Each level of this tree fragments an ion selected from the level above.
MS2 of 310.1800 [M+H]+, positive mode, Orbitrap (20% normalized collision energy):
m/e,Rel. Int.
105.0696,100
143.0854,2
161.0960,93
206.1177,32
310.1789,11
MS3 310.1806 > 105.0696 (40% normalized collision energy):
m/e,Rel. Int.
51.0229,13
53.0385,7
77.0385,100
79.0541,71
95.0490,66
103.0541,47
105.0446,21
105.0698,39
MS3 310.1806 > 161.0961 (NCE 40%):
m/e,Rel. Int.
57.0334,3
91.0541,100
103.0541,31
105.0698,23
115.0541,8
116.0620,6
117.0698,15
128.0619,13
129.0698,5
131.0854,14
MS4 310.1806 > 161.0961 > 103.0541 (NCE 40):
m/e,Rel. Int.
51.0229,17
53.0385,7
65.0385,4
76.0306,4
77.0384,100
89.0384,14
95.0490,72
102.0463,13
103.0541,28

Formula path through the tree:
C20H24NO2+ -(C12H15NO2)-> C8H9+
C20H24NO2+ -(C9H11NO)-> C11H13O+ -(C3H6O)-> C8H7+
Q: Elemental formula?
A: C20H23NO2
Q: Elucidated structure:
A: CC(NC(=O)C1(c2ccccc2)CCOCC1)c1ccccc1
Q: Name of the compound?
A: 4-phenyl-N-(1-phenylethyl)tetrahydro-2H-pyran-4-carboxamide
